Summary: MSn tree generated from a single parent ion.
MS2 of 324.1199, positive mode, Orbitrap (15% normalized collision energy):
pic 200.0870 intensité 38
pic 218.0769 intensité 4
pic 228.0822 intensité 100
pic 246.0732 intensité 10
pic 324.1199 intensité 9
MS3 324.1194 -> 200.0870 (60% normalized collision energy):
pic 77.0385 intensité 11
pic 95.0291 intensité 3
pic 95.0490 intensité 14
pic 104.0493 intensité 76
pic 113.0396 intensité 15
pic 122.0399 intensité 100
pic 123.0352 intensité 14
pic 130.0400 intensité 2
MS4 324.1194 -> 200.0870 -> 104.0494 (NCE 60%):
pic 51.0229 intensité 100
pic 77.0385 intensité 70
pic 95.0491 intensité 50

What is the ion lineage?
C20H16F2NO+ -(C7H5FO)-> C13H11FN+ -(C6H5F)-> C7H6N+
{"adduct": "[M+H]+", "formula": "C20H15F2NO", "smiles": "NC(=O)C(c1ccccc1)(c1ccc(F)cc1)c1ccc(F)cc1", "name": "Senicapoc"}
